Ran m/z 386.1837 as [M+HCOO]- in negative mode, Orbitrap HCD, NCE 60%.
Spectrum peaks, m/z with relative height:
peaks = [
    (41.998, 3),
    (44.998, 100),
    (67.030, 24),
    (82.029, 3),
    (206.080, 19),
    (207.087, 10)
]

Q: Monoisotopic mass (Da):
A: 341.1852
Q: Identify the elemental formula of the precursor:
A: C19H24N5O4-
Q: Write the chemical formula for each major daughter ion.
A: 206.080 C9H10N4O2-, 82.029 C4H4NO-, 67.030 C3H3N2-
Q: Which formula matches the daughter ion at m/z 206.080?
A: C9H10N4O2-
Q: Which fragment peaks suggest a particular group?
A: 41.998 = cyanate
Q: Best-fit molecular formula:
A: C18H23N5O2
Q: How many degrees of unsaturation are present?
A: 10
Q: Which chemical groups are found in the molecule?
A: amide; urea; benzene ring; imidazole
Q: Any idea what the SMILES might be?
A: C(CCn1ccnc1)NC(=O)CN1CCN(c2ccc(C)cc2)C1=O
